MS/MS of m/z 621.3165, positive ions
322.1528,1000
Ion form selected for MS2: [2M+Na]+. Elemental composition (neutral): C17H21N3O2. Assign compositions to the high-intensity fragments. 322.1528 C17H21N3NaO2+. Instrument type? Bruker timsTOF Pro 2. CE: 40 eV. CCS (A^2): 250.2.
